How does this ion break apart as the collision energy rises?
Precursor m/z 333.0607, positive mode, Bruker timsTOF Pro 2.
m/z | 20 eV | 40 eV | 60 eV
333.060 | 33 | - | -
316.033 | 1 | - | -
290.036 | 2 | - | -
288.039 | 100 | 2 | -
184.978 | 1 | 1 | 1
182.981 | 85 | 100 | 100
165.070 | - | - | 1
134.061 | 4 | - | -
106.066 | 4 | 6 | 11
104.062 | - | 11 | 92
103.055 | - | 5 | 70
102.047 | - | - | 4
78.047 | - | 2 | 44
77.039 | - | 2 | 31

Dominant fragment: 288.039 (C15H15BrN+) at low energy, 182.981 (C8H8Br+) at high energy.
ADDUCT	[M+H]+
FRAGMENTS	288.039 C15H15BrN+; 182.981 C8H8Br+; 106.066 C7H8N+; 104.062 C8H8+; 103.055 C8H7+; 78.047 C6H6+; 77.039 C6H5+
FORMULA	C16H17BrN2O
SMILES	Cc1cccc(CNC(C(N)=O)c2ccccc2)c1Br
